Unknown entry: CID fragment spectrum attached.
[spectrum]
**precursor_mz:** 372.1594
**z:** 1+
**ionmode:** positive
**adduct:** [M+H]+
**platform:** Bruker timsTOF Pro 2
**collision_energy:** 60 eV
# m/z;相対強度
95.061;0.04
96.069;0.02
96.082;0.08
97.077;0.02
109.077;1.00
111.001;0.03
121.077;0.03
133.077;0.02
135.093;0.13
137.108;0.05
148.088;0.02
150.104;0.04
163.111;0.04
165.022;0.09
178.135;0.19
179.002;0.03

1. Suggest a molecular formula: C19H22ClN5O
2. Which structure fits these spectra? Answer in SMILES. Cn1ccnc1C1CCCN(CCc2nc(-c3cccc(Cl)c3)no2)C1
